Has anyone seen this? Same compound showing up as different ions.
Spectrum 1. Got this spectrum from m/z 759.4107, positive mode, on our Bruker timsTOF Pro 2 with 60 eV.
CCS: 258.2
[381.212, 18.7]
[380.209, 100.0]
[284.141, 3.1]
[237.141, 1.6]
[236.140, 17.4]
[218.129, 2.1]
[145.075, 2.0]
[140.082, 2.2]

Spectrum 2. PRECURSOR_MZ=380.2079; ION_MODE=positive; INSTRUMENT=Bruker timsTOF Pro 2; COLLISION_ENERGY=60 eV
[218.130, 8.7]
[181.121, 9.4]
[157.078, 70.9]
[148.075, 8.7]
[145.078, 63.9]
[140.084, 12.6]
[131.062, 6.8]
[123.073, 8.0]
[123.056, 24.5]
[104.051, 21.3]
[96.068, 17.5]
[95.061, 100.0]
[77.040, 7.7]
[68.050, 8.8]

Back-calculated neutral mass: 379.2017 from 759.4107 as [2M+H]+; 379.2006 from 380.2079 as [M+H]+.
{"formula": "C21H25N5O2", "fragments": "from the [2M+H]+ precursor, 380.209 C21H26N5O2+; 284.141 C16H18N3O2+; 236.140 C12H18N3O2+", "smiles": "Cn1cncc1CC(=O)NC1CC(Cn2ccnc2-c2ccccc2)CC1O"}
